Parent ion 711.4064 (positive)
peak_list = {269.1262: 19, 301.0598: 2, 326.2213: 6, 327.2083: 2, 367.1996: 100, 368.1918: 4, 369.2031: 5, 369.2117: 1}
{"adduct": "[2M+Na]+", "formula": "C20H28N2O3", "groups": "amide, alcohol, benzene ring, piperazine", "smiles": "O=C(Cc1ccccc1)N1CCN(C(=O)CC2(O)CCCCC2)CC1", "instrument": "Bruker timsTOF Pro 2", "collision_energy": "60 eV", "ccs": "256.8"}
